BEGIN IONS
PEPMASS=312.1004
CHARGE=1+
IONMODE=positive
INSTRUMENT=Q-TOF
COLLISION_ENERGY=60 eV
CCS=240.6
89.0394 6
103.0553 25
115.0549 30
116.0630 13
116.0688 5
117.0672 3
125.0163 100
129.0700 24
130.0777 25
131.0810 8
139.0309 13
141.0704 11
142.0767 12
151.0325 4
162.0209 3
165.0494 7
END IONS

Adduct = [M+H]+
Formula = C15H18ClNO4
Groups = carboxylic acid; amide; benzene ring; aryl chloride
Smiles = CN(CC(=O)O)C(=O)C1(c2ccccc2Cl)CCOCC1
